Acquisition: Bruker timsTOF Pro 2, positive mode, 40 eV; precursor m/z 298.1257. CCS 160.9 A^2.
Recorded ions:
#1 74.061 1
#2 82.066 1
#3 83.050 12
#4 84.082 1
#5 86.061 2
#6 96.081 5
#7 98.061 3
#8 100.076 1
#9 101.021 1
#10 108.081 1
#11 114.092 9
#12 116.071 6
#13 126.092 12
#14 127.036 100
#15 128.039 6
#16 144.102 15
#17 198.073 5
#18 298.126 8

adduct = [M+H]+
formula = C15H17F2NO3
groups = amide; benzene ring; morpholine; aryl fluoride
smiles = O=C(Cc1cc(F)ccc1F)N1CCOCC12CCOC2
name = 2-(2,5-difluorophenyl)-1-{2,9-dioxa-6-azaspiro[4.5]decan-6-yl}ethan-1-one
